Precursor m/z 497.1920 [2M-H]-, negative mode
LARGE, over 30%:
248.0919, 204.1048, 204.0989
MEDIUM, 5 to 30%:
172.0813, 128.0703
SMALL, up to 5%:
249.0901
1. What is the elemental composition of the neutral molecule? C13H15NO4
2. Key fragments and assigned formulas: 248.0919 C13H14NO4-; 204.1048 C12H14NO2-; 128.0703 C6H10NO2-
3. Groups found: carboxylic acid, amide, methoxy, benzene ring
4. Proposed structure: COC(C(=O)Nc1cccc(C(=O)O)c1)C1CC1
5. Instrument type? Bruker timsTOF Pro 2
6. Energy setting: 20/40/60 eV combined
7. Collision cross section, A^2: 227.5
